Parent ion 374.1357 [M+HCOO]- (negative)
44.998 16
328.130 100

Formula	C17H19N3O4
Groups	amide; benzene ring; pyrazole
Smiles	O=C(Nc1cnn(CC2CCOCC2)c1)c1ccc2c(c1)OCO2
Instrument	Orbitrap ID-X
Collision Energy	NCE 20%
